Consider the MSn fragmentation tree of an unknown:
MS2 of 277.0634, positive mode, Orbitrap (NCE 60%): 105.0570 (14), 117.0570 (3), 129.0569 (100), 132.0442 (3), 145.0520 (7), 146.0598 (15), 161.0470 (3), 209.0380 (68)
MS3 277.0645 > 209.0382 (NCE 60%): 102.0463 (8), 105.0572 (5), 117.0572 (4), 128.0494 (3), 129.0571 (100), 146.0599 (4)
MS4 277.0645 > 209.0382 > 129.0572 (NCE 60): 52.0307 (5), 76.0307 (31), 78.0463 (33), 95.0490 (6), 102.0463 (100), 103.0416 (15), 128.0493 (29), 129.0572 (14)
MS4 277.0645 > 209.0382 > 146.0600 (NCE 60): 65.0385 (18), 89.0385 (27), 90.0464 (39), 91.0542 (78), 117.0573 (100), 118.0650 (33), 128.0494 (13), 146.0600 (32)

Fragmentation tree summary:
C13H13N2O3S+ -(C4H4O)-> C9H9N2O2S+ -(H2NO2S)-> C9H7N+
adduct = [M+H]+
formula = C13H12N2O3S
smiles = O=C(NS(=O)(=O)c1cccc2ncccc12)C1CC1
